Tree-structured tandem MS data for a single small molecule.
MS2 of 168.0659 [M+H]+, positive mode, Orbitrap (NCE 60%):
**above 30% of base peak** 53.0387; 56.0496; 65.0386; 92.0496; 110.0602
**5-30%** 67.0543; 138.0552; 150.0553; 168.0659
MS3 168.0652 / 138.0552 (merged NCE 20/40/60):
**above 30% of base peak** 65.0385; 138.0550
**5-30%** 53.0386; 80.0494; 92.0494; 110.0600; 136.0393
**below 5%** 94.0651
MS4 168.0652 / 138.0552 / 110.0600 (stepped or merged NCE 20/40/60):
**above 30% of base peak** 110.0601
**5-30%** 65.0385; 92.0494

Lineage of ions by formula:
C8H10NO3+, minus CH2O gives C7H8NO2+, minus CO gives C6H8NO+
formula: C8H9NO3
smiles: Cc1ccc(C(=O)O)c(=O)n1C
